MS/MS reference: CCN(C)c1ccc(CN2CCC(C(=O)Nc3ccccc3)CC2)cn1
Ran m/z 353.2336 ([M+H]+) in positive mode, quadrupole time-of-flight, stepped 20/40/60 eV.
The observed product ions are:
faint, ≤ 5 %: 150.1033 [C8H12N3+]
moderate, 5–30 %: 94.0667 [C6H8N+],121.0771 [C7H9N2+],134.0836 [C8H10N2+]
intense, > 30 %: 149.1074 [C9H13N2+]
